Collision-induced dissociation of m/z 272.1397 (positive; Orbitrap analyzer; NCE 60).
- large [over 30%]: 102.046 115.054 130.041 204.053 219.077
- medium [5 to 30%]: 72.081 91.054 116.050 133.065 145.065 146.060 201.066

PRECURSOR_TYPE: [M+H]+. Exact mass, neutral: 271.1321. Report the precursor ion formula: C15H18N3O2+. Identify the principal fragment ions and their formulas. 201.066 C11H9N2O2+; 91.054 C7H7+; 72.081 C4H10N+. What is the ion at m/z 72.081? C4H10N+. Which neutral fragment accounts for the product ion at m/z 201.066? C4H9N. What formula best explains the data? C15H17N3O2. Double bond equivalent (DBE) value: 9. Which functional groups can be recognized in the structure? amide, methoxy, benzene ring, pyrazole. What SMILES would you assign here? COc1ccccc1-c1cc(C(=O)N2CC(C)C2)[nH]n1.
